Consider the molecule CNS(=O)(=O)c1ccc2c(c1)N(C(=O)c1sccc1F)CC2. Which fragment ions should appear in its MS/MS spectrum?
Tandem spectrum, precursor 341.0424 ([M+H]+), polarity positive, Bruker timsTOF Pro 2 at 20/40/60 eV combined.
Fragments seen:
128.9809:100.0 184.0561:7.9 185.0635:6.5 198.0377:6.9 213.0588:6.7 226.0325:26.3 227.0372:19.4 228.0298:17.4 246.0390:93.5 248.0375:6.6 310.0004:9.7 341.0430:22.7
Ion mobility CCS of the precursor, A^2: 175.4
